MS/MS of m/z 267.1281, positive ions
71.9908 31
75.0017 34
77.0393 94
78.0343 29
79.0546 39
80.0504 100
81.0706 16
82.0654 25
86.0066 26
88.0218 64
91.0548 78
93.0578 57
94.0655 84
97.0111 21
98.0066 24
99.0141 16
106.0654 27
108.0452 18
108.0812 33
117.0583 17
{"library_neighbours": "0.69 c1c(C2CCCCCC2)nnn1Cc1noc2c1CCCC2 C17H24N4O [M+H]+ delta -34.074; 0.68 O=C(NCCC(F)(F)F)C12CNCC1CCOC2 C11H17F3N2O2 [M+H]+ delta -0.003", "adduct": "[M+H]+", "candidate_formulas": "C13H24Cl2O (+1.5 ppm), C12H18N4OS (+2.6 ppm), C9H16F6N2 (-3.5 ppm), C8H18N4O6 (-6.8 ppm); 17 CHNOPSFCl formulas within 10 ppm", "formula": "C12H18N4OS", "fragments": "94.0655 C6H8N+, 93.0578 C6H7N+, 91.0548 C7H7+, 80.0504 C5H6N+, 77.0393 C6H5+", "smiles": "CCc1nsc(NC2CCC(=O)NC2C2CC2)n1", "instrument": "Bruker timsTOF Pro 2", "collision_energy": "60 eV"}
